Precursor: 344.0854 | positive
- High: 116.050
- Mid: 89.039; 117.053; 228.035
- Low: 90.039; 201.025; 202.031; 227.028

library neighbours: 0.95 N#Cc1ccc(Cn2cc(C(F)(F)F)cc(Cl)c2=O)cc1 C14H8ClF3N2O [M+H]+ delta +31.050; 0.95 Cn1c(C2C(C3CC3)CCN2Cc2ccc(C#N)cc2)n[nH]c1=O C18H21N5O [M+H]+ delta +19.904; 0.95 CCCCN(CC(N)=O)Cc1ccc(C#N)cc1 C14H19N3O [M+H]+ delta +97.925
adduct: [M+H]+
formula: C20H13N3OS
precursor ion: C20H14N3OS+
fragments: 228.035 C12H8N2OS+; 116.050 C8H6N+; 89.039 C7H5+
groups: nitrile, benzene ring, thiophene, pyrimidine
smiles: N#Cc1ccc(Cn2cnc3scc(-c4ccccc4)c3c2=O)cc1
instrument: Bruker timsTOF Pro 2
collision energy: 40 eV
ccs: 182.5
